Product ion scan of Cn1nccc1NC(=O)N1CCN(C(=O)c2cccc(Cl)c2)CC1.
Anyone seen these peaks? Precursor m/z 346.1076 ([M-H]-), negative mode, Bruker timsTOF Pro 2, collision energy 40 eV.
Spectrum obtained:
223.0652	999
187.0856	21
154.0063	185
132.0453	26
111.0552	52
111.0002	445
Collision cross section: 189.4
